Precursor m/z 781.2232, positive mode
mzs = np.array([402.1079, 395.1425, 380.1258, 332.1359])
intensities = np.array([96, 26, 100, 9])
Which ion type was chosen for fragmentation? [2M+Na]+. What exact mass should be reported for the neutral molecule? 379.1168. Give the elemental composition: C20H17N3O5. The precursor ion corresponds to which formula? C40H34N6NaO10+. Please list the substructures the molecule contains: amide; benzene ring; morpholine. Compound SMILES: n1c(-c2ccccc2)noc1C1COCCN1C(=O)c1ccc2c(c1)OCO2. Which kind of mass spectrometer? Bruker timsTOF Pro 2. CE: 20 eV. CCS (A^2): 258.9.
